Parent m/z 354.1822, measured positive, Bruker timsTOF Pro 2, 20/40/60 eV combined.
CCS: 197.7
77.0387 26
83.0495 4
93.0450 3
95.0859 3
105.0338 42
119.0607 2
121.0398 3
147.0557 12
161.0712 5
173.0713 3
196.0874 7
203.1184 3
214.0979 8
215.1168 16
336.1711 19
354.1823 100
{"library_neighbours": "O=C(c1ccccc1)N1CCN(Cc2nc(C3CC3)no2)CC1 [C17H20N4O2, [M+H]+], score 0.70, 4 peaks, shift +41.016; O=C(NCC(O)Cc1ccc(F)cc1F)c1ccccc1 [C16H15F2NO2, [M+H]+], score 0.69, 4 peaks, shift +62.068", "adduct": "[M+H]+", "candidate_formulas": "C13H29ClN5O2P (+0.5 ppm), C19H28ClNO3 (-2.4 ppm), C20H23N3O3 (+2.8 ppm), C15H23F4N3O2 (+6.5 ppm); 45 CHNOPSFCl formulas within 10 ppm", "formula": "C20H23N3O3", "fragments": "336.1711 C20H22N3O2+, 215.1168 C13H15N2O+, 147.0557 C8H7N2O+, 105.0338 C7H5O+, 77.0387 C6H5+", "neutral_losses": "H2O (water) to 336.1711", "smiles": "CC(C(=O)Nc1ccc(NC(=O)c2ccccc2)nc1)C1CCOCC1"}
